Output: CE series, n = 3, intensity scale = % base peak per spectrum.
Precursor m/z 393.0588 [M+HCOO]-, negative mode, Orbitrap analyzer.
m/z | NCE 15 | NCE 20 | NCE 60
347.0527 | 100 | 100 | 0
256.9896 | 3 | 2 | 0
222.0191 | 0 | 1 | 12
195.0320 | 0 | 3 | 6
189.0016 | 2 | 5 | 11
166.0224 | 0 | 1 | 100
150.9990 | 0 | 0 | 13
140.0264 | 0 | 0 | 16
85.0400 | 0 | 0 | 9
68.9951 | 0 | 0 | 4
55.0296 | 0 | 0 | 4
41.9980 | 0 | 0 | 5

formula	C13H12ClF3N4O2
smiles	Cc1ccc(NC(=O)Cn2nc(C(F)(F)F)n(C)c2=O)cc1Cl
